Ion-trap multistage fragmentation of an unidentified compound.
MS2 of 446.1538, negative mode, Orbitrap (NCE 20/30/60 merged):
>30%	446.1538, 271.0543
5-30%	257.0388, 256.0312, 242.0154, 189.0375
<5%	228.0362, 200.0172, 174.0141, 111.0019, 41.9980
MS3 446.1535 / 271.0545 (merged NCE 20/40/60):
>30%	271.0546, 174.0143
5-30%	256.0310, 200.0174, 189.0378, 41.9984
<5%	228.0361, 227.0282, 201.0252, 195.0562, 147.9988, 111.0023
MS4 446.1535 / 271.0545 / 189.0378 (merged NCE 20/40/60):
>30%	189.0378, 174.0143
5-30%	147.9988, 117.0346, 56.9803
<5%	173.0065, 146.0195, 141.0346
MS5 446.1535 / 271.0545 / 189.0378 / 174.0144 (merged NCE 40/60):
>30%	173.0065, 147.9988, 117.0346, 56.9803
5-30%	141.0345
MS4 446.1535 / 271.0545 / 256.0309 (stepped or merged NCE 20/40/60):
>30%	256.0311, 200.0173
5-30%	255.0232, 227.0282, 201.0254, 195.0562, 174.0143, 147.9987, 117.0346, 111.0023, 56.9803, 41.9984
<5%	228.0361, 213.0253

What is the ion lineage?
C25H24N3O3S-, minus C11H13NO gives C14H11N2O2S-, minus CH3 gives C13H8N2O2S-
Adduct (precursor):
[M-H]-
Formula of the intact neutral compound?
C25H25N3O3S
Assigned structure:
CCc1cccc(CC)c1NC(=O)Cn1cnc2scc(-c3ccc(OC)cc3)c2c1=O
